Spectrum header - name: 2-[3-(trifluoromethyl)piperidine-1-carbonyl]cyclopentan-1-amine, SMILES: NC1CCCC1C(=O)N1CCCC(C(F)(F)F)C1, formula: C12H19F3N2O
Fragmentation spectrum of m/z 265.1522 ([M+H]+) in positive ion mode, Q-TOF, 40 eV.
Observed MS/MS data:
MZ  intensity
67.0554  0.06
69.0711  0.05
84.0818  0.17
94.0655  0.04
95.0497  0.05
97.0453  0.04
112.0764  0.14
117.0517  0.06
134.0784  0.03
137.0577  0.03
154.0844  1.00
180.0642  0.06
